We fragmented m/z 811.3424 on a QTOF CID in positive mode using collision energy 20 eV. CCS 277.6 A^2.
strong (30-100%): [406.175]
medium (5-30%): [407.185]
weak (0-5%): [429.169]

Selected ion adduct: [2M+H]+
Which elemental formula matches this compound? C21H22F3N3O2
